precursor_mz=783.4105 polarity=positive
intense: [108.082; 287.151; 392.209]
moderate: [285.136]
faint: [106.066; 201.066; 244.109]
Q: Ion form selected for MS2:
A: [2M+H]+
Q: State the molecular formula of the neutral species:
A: C22H25N5O2
Q: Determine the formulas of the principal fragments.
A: 392.209 C22H26N5O2+, 287.151 C15H19N4O2+, 285.136 C15H17N4O2+, 201.066 C11H9N2O2+, 108.082 C7H10N+, 106.066 C7H8N+
Q: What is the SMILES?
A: COc1ccccc1-c1cc(C(=O)N2CCN(C(C)c3cccnc3)CC2)[nH]n1
Q: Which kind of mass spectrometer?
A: Bruker timsTOF Pro 2
Q: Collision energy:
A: 40 eV
Q: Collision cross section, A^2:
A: 272.6
